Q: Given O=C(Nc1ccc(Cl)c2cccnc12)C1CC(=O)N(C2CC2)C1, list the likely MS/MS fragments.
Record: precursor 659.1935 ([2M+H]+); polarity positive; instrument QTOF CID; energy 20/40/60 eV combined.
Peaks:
  Mz 330.1011 | i 100 | id C17H17ClN3O2+
  Mz 261.0429 | i 37 | id C13H10ClN2O2+
  Mz 312.0901 | i 8 | id C17H15ClN3O+
  Mz 233.0482 | i 5 | id C12H10ClN2O+
  Mz 152.0710 | i 4 | id C8H10NO2+
  Mz 179.0372 | i 4 | id C9H8ClN2+
  Mz 124.0757 | i 2 | id C7H10NO+
  Mz 215.0372 | i 2 | id C12H8ClN2+
Ion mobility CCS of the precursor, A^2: 243.7
